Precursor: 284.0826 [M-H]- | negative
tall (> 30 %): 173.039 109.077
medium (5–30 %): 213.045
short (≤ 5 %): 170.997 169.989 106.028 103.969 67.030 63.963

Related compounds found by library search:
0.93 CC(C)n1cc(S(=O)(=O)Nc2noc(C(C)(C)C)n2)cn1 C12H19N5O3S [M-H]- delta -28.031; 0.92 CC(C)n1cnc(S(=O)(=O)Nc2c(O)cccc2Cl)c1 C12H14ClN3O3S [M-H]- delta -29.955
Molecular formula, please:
C10H15N5O3S
Structure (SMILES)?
CCc1nc(NS(=O)(=O)c2cn(C(C)C)cn2)no1
Structure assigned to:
N-(5-ethyl-1,2,4-oxadiazol-3-yl)-1-(propan-2-yl)-1H-imidazole-4-sulfonamide
Which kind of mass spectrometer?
Bruker timsTOF Pro 2
Collision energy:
40 eV
CCS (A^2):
170.6
